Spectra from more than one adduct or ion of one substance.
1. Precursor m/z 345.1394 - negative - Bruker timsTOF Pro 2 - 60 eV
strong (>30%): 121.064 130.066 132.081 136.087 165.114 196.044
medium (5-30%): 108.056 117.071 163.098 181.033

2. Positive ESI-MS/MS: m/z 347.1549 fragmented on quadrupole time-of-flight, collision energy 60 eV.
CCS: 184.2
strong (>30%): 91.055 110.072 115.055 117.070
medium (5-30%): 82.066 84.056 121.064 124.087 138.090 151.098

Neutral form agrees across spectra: 346.1467 from 345.1394 as [M-H]-; 346.1476 from 347.1549 as [M+H]+.
formula	C17H22N4O2S
fragments	from the [M-H]- precursor, 196.044 C9H10NO2S-, 181.033 C9H9O2S-, 165.114 C8H13N4-, 136.087 C7H10N3-, 108.056 C5H6N3-
smiles	Cc1nc(C2CCN(S(=O)(=O)c3ccc4c(c3)CCC4)CC2)n[nH]1
